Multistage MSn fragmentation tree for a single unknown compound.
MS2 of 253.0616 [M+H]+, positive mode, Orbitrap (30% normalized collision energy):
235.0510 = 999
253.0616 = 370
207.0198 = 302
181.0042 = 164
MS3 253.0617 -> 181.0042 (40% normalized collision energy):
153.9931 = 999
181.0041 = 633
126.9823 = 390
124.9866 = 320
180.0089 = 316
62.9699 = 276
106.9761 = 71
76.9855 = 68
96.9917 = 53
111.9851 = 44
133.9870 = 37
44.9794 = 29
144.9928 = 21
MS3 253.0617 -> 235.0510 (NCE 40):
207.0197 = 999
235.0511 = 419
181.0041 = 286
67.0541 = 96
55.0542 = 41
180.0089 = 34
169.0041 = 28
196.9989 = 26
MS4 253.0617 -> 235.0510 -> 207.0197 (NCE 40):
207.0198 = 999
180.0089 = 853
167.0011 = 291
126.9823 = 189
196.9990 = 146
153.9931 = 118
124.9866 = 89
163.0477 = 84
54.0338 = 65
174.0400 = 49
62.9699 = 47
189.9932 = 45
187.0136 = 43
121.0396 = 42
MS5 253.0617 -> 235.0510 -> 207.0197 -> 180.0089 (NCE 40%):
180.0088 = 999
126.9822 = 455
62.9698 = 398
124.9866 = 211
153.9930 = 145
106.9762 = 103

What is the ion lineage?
C9H12F3N2OS+ -(C4H8O)-> C5H4F3N2S+
C9H12F3N2OS+ -(H2O)-> C9H10F3N2S+ -(C2H4)-> C7H6F3N2S+ -(CHN)-> C6H5F3NS+
1. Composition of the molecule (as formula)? C9H11F3N2OS
2. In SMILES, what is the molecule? OC1CCCN(c2ncc(C(F)(F)F)s2)C1
